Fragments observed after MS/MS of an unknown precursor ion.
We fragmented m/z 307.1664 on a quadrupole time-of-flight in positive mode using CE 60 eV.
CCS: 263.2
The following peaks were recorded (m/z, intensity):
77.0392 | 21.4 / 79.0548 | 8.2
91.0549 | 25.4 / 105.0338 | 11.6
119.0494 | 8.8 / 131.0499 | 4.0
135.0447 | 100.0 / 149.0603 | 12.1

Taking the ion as [M+H]+, the neutral mass is 307.1664 - 1.0073 = 306.1591 Da.
Formula: C16H22N2O4, +3.8 ppm, RDBE 7 (one of 26 candidates at 10 ppm).
Explaining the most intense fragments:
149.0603 C9H9O2+, loss of C7H14N2O2
135.0447 C8H7O2+, loss of C8H16N2O2
119.0494 C8H7O+, loss of C8H16N2O3
105.0338 C7H5O+, loss of C9H18N2O3
91.0549 C7H7+, loss of C9H16N2O4; benzyl/tropylium
79.0548 C6H7+, loss of C10H16N2O4
77.0392 C6H5+, loss of C10H18N2O4; phenyl
This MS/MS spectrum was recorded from CCN(C)C(=O)C(C)NC(=O)CCc1cccc2c1OCO2, which has the formula C16H22N2O4.
